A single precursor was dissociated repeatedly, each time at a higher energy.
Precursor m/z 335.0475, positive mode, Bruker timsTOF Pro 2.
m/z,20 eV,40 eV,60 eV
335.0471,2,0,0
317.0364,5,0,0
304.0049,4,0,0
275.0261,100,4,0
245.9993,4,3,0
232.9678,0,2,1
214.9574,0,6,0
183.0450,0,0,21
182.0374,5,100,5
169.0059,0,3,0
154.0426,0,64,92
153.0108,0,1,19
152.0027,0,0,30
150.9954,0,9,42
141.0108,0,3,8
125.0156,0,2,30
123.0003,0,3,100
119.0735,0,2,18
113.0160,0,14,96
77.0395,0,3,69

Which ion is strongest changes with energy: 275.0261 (C10H12ClN2O3S+) at the low end, 123.0003 (C7H4Cl+) at the high end.
Ionization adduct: [M+H]+
What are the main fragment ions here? 275.0261 C10H12ClN2O3S+, 182.0374 C9H9ClNO+, 154.0426 C8H9ClN+, 153.0108 C8H6ClO+, 152.0027 C3H6NO4S+, 125.0156 C7H6Cl+, 123.0003 C7H4Cl+, 119.0735 C8H9N+
Elemental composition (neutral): C12H15ClN2O5S
Please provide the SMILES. CNC(=O)c1cc(Cl)c(C)c(S(=O)(=O)NCCC(=O)O)c1
